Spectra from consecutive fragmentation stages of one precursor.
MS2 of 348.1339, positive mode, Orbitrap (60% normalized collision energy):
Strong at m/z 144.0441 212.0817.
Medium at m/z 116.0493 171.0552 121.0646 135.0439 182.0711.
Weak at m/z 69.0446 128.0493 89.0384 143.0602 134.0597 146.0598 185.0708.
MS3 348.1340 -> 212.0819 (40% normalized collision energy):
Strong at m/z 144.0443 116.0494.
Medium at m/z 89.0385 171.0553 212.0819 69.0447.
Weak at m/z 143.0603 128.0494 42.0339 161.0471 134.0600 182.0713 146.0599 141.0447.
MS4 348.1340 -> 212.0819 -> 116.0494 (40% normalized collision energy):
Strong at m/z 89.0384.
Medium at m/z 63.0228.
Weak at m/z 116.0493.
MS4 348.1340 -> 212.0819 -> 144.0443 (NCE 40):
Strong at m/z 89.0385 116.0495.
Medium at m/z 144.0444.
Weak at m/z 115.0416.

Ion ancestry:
C20H18N3O3+ -(C8H8O2)-> C12H10N3O+ -(C4H4N2O)-> C8H6N+
Question: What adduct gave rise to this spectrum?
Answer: [M+H]+
Question: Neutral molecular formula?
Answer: C20H17N3O3
Question: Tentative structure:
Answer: COc1ccc(C(=O)Cn2c(-c3nnc(C)o3)cc3ccccc32)cc1
